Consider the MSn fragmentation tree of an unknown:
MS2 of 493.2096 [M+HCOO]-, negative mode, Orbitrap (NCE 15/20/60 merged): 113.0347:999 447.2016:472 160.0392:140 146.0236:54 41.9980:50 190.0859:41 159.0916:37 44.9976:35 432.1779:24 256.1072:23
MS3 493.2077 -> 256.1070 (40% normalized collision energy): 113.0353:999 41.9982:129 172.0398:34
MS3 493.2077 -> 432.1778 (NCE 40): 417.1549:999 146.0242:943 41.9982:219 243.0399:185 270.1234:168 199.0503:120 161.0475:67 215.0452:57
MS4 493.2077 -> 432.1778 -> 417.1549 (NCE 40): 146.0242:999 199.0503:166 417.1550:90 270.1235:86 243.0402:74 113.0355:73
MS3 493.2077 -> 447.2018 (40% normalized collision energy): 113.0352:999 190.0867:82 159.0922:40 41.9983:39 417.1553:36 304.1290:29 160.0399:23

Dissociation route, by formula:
C26H29N4O6- -(C2H5O2)-> C24H24N4O4- -(CH3)-> C23H21N4O4-
C26H29N4O6- -(CH2O2)-> C25H27N4O4-
{"formula": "C25H28N4O4", "smiles": "COc1ccc(OC)c2c1cc(C(=O)NC(C)C(=O)NCCc1c[nH]c3ccccc13)n2C"}
